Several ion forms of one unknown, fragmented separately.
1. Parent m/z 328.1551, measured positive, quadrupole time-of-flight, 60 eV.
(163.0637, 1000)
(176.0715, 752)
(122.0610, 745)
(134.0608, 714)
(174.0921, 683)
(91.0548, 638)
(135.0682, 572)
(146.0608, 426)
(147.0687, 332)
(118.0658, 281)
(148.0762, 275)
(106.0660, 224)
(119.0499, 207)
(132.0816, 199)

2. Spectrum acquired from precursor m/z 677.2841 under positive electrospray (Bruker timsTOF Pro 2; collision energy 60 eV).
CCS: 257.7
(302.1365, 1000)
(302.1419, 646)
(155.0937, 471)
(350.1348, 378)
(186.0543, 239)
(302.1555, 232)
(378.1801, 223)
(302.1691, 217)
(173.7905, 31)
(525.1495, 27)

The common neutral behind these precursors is 327.1478 from 328.1551 as [M+H]+; 327.1474 from 677.2841 as [2M+Na]+.
FORMULA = C19H21NO4
FRAGMENTS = from the [M+H]+ precursor, 176.0715 C10H10NO2+, 174.0921 C11H12NO+, 163.0637 C9H9NO2+, 134.0608 C8H8NO+, 122.0610 C7H8NO+
SMILES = Cc1ccccc1OCC(O)COc1ccc2c(c1)CCC(=O)N2
